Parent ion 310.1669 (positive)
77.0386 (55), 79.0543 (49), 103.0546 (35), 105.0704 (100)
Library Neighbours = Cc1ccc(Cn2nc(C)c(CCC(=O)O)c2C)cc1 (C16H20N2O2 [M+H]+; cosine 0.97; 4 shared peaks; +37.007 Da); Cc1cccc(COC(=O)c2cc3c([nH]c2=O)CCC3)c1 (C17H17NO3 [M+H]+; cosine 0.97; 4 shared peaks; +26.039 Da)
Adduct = [M+H]+
Formula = C17H19N5O
Precursor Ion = C17H20N5O+
Fragments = 105.0704 C8H9+, 103.0546 C8H7+, 79.0543 C6H7+, 77.0386 C6H5+
Smiles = COc1c(C)cccc1CNc1ncnc2c1ncn2C1CC1
Instrument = Bruker timsTOF Pro 2
Collision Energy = 60 eV
Ccs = 173.6
